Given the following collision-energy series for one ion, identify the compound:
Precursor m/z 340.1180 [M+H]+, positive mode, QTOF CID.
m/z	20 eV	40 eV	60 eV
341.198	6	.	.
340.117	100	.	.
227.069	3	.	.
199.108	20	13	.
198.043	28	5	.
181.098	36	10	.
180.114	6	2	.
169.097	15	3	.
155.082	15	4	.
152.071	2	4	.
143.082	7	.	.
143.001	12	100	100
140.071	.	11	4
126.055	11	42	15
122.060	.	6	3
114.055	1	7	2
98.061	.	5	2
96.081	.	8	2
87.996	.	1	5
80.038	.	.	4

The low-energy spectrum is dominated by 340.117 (C14H19ClN5O3+), the high-energy spectrum by 143.001 (C5H4ClN2O+).
Question: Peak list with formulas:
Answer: 198.043 C8H9ClN3O+; 181.098 C9H13N2O2+; 169.097 C8H13N2O2+; 155.082 C7H11N2O2+; 143.001 C5H4ClN2O+; 140.071 C7H10NO2+; 126.055 C6H8NO2+
Question: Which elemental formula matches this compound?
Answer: C14H18ClN5O3
Question: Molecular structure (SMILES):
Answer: CNC(=O)C1CC(=O)N(C2CN(C(=O)c3c(Cl)cnn3C)C2)C1
